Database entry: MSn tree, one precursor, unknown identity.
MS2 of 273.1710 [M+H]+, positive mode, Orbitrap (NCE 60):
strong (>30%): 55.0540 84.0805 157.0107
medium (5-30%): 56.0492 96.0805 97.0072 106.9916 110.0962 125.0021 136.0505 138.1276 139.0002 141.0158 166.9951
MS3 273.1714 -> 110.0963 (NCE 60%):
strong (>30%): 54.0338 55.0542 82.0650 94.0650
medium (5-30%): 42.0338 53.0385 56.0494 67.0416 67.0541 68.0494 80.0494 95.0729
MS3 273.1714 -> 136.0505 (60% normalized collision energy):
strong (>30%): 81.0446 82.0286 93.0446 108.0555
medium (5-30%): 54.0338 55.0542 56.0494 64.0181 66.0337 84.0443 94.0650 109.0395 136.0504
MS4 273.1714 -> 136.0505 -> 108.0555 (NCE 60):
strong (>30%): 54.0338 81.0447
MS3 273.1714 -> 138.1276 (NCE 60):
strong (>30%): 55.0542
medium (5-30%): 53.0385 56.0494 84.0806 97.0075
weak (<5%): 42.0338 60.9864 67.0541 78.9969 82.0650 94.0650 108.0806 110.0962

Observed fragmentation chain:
C15H21N4O+ -(C8H9N3O)-> C7H12N+
C15H21N4O+ -(C9H15N)-> C6H6N3O+ -(CO)-> C5H6N3+
C15H21N4O+ -(C6H5N3O)-> C9H16N+
- Give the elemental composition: C15H20N4O
- Elucidated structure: O=c1[nH]c2cccnc2n1C1CCCN(CC2CC2)C1
